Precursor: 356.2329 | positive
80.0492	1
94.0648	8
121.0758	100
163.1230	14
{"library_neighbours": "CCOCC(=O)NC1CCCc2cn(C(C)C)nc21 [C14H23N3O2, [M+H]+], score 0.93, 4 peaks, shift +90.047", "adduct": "[M+H]+", "formula": "C21H29N3O2", "fragments": "163.1230 C10H15N2+; 121.0758 C7H9N2+; 94.0648 C6H8N+", "smiles": "CC(C)Oc1cccc(CC(=O)NC2CCCc3cn(C(C)C)nc32)c1", "instrument": "Orbitrap ID-X", "collision_energy": "NCE 60"}
